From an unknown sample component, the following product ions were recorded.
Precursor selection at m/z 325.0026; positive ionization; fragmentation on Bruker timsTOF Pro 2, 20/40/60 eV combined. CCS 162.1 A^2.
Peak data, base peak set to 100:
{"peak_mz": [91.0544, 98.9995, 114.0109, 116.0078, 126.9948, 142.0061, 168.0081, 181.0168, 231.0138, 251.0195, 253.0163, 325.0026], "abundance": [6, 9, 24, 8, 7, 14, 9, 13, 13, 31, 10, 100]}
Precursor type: [M+H]+. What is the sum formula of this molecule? C11H8ClF3N2O2S. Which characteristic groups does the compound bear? amide; thioether; benzene ring; trifluoromethyl; aryl chloride. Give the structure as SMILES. c1c(Cl)ccc2oc(SCC(=O)NCC(F)(F)F)nc12.
